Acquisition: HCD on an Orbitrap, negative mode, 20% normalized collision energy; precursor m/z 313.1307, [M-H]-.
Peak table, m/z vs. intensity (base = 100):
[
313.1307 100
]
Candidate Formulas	C16H18N4O3 (+0.3 ppm), C14H20F2N4S (+1.0 ppm), C9H18N10OS (-1.9 ppm), C10H24Cl2N6O (-2.8 ppm); 21 CHNOPSFCl formulas within 5 ppm
Formula	C16H18N4O3
Precursor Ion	C16H17N4O3-
